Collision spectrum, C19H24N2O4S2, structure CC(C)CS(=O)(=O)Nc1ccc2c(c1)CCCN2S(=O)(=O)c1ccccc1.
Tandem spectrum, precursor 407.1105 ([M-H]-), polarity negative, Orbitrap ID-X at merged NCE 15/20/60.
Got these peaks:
INTENSE (over 30%):
141.001
MODERATE (5 to 30%):
63.962,265.102
FAINT (up to 5%):
93.034,144.069
